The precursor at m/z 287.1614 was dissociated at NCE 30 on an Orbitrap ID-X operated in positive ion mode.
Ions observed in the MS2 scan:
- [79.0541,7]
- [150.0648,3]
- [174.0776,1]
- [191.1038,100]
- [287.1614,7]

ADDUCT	[M+H]+
NEUTRAL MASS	286.1542
CANDIDATE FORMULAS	C14H18N6O (-0.3 ppm), C10H23FN2O6 (+0.4 ppm), C14H26N2S2 (+1.3 ppm); 8 CHNOPSFCl formulas within 5 ppm
FORMULA	C14H18N6O
CLASS	Nucleosides, nucleotides, and analogues > Nucleoside and nucleotide analogues > Cyclopentyl nucleosides
NAME	abacavir
SMILES	Nc1nc(NC2CC2)c2ncn(C3C=CC(CO)C3)c2n1
